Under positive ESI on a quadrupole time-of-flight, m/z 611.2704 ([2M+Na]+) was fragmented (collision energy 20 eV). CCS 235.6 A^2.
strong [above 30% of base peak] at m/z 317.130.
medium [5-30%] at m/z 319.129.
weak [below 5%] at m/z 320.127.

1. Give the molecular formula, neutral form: C15H22N2O2S
2. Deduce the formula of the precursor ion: C30H44N4NaO4S2+
